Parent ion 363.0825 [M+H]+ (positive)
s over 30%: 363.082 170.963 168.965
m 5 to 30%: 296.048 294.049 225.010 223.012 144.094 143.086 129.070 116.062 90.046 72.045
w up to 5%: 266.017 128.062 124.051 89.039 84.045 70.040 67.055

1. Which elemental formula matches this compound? C16H19BrN4O
2. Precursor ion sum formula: C16H20BrN4O+
3. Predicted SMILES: c1cc(C2(CNC(=O)CCn3cncn3)CCC2)ccc1Br
4. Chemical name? N-{[1-(4-bromophenyl)cyclobutyl]methyl}-3-(1H-1,2,4-triazol-1-yl)propanamide
5. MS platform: Bruker timsTOF Pro 2
6. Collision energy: 20/40/60 eV combined
7. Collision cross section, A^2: 167.9
